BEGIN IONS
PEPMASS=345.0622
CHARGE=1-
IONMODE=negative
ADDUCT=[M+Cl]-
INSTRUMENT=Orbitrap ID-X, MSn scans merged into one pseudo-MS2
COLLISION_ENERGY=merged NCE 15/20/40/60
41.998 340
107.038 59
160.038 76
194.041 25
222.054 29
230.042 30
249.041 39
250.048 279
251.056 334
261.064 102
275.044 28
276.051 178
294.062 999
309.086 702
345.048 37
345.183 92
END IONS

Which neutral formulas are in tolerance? C15H13F3N2O2 (-0.4 ppm), C6H15F4N6O2P (-0.7 ppm), C9H15FN4O7 (+1.0 ppm), C18H15FN2S (-3.9 ppm); 32 CHNOPSFCl formulas within 5 ppm. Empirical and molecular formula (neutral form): C15H13F3N2O2. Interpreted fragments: 309.086 C15H12F3N2O2-, 294.062 C14H9F3N2O2-, 41.998 CNO-. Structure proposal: COc1ccc(Nc2cccc(C(F)(F)F)c2)c(C(N)=O)c1.
